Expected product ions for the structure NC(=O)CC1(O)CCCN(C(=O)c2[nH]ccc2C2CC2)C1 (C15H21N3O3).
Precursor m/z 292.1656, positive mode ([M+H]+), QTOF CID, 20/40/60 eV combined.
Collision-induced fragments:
{"msms": {"79.056": [0.07, "C6H7+"], "82.066": [0.10, "C5H8N+"], "96.082": [0.55, "C6H10N+"], "106.066": [0.15, "C7H8N+"], "124.077": [0.10, "C7H10NO+"], "141.103": [0.30, "C7H13N2O+"], "159.114": [1.00, "C7H15N2O2+"], "292.164": 0.07}}
